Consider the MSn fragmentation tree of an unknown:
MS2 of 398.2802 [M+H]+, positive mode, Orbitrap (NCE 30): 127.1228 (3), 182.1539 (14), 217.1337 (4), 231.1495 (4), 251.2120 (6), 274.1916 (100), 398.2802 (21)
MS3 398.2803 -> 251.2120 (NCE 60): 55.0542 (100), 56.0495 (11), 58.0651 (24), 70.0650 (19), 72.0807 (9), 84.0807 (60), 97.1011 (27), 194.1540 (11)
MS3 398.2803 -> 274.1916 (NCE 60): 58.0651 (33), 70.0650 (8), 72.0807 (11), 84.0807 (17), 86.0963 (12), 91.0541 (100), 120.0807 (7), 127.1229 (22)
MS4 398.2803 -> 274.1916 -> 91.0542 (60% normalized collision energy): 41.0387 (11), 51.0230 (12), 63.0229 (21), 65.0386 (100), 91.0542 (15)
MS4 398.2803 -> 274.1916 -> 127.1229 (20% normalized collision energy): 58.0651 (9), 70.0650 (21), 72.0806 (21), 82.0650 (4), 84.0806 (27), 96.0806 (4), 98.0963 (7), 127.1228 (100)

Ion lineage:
C24H36N3O2+ -(C9H9NO)-> C15H27N2O+
C24H36N3O2+ -(C8H12O)-> C16H24N3O+ -(C9H17N3O)-> C7H7+
C24H36N3O2+ -(C8H12O)-> C16H24N3O+ -(C9H9NO)-> C7H15N2+
Q: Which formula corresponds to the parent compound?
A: C24H35N3O2
Q: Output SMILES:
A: O=C(CC1CCCCC1)N1CCCN(C2CCN(Cc3ccccc3)C2=O)CC1
